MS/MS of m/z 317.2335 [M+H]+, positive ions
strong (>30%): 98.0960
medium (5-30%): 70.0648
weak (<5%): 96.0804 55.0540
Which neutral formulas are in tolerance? C18H28N4O (-0.3 ppm), C8H26F2N10O (+1.0 ppm), C18H36S2 (+1.2 ppm), C11H25FN10 (+4.6 ppm); 7 CHNOPSFCl formulas within 5 ppm. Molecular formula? C18H28N4O. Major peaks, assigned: 98.0960 C6H12N+, 70.0648 C4H8N+. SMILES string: N(Cc1ccccc1)C(=O)N1CCN(C2CCCN(C)C2)CC1. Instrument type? Orbitrap ID-X. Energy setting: NCE 60%.
